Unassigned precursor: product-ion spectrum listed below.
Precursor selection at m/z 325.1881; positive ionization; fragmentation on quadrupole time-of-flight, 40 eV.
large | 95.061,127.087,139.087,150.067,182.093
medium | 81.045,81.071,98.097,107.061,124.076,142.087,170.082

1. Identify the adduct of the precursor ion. [M+H]+
2. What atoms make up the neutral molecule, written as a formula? C15H24N4O4
3. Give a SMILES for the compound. C1(C(=O)O)CCN(C(=O)NCc2cnn(CCOC)c2)CC1C
